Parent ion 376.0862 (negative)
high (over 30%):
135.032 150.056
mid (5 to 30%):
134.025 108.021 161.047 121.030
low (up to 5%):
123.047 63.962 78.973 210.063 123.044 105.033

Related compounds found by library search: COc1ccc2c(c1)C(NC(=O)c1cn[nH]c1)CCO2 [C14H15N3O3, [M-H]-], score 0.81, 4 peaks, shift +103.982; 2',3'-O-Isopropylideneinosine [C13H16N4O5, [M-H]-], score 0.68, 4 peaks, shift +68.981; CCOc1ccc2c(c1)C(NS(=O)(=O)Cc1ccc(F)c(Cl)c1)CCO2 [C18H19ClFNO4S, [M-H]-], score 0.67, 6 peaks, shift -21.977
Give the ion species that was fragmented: [M-H]-
Q: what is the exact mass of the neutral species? 377.0933
Formulas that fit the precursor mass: C14H21ClF4NO2P (+0.1 ppm), C18H19NO6S (+0.4 ppm), C17H9F2N9 (-3.8 ppm), C10H18ClF2N5O6 (+5.6 ppm); 130 CHNOPSFCl formulas within 10 ppm
Composition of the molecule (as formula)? C18H19NO6S
For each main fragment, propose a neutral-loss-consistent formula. 150.056 C8H8NO2-; 121.030 C7H5O2-; 108.021 C6H4O2-; 78.973 HNO2S-; 63.962 O2S-
What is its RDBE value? 10
Structure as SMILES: COc1cccc2c1OCCC2NS(=O)(=O)Cc1ccc(C(=O)O)cc1
Instrument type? Bruker timsTOF Pro 2
Which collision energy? 60 eV
Collision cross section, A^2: 191.2
